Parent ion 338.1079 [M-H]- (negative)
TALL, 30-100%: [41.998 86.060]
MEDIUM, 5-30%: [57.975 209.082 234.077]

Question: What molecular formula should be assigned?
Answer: C17H17N5OS
Question: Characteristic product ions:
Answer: 41.998 = cyanate
Question: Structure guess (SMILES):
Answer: CCCC(=O)NC(=S)Nc1ccc2nn(-c3ccccc3)nc2c1
Question: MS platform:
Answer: Orbitrap ID-X
Question: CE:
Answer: 60% (normalized)
